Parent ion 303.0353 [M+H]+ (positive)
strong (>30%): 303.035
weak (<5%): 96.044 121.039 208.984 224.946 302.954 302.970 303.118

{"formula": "C15H11ClN2OS", "name": "3-chloro-6-methyl-N-(3-pyridinyl)-1-benzothiophene-2-carboxamide", "smiles": "Cc1ccc2c(Cl)c(C(=O)Nc3cccnc3)sc2c1", "instrument": "Orbitrap ID-X", "collision_energy": "20% (normalized)"}
